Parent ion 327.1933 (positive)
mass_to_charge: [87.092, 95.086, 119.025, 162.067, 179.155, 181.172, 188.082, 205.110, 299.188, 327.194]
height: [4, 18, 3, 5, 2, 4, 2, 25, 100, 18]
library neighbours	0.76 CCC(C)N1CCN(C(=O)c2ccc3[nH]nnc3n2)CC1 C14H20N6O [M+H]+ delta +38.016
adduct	[M+H]+
neutral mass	326.1855
formula	C17H22N6O
precursor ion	C17H23N6O+
name	1-{bicyclo[2.2.1]heptan-2-yl}-4-{[1,2,3,4]tetrazolo[1,5-a]pyridine-6-carbonyl}piperazine
smiles	O=C(c1ccc2nnnn2c1)N1CCN(C2CC3CCC2C3)CC1
instrument	Bruker timsTOF Pro 2
collision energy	20 eV
ccs	184.7
